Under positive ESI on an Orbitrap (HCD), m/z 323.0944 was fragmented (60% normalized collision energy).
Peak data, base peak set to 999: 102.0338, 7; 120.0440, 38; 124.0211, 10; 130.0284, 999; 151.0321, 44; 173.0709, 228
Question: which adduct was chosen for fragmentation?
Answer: [M+H-H2O]+
Question: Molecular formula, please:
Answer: C19H17ClN2O2
Question: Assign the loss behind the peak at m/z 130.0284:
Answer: C11H12ClN
